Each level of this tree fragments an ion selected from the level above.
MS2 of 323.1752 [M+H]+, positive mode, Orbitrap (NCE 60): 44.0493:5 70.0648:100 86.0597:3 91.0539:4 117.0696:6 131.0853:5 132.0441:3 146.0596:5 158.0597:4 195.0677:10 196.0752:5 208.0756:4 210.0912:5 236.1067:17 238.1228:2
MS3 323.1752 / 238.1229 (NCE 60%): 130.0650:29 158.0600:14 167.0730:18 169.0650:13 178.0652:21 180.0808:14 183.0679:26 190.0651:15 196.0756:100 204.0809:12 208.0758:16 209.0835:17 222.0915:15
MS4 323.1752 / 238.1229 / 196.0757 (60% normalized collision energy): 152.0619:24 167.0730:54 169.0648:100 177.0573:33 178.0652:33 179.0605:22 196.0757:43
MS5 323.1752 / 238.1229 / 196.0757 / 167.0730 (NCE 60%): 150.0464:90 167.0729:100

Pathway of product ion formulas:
C20H23N2O2+, minus C4H7NO gives C16H16NO+, minus C3H6 gives C13H10NO+, minus CHO gives C12H9N+
Which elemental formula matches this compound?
C20H22N2O2
Based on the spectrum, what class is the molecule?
Alkaloids and derivatives > Gelsemium alkaloids
What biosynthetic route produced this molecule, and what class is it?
Alkaloids > Tryptophan alkaloids > Corynanthe type
Report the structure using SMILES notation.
C=CC12CN(C)C3C4COC(CC41)C1(C(=O)Nc4ccccc41)C32
Title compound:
Gelsemine
